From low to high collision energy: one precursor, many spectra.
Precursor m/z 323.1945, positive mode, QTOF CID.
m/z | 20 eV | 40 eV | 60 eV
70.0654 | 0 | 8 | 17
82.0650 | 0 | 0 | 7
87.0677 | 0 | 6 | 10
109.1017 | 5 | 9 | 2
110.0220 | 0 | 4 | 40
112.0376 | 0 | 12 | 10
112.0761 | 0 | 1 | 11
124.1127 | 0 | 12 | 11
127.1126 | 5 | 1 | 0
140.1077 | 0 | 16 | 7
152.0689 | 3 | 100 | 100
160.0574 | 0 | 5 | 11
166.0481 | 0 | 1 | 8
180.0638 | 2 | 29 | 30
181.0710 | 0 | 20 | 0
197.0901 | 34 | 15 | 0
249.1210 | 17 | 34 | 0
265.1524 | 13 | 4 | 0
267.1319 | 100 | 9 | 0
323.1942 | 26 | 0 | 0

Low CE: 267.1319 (C11H18F3N2O2+) most intense. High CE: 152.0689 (C6H9F3N+) most intense.
{"adduct": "[M+H]+", "fragments": "267.1319 C11H18F3N2O2+; 265.1524 C12H20F3N2O+; 249.1210 C11H16F3N2O+; 197.0901 C7H12F3N2O+; 181.0710 C7H10F3NO+; 180.0638 C7H9F3NO+; 160.0574 C7H8F2NO+; 152.0689 C6H9F3N+", "formula": "C15H25F3N2O2", "smiles": "CC1(C)CC(NC2CCCN(CC(F)(F)F)C2=O)C(C)(C)O1", "name": "3-[(2,2,5,5-tetramethyloxolan-3-yl)amino]-1-(2,2,2-trifluoroethyl)piperidin-2-one"}
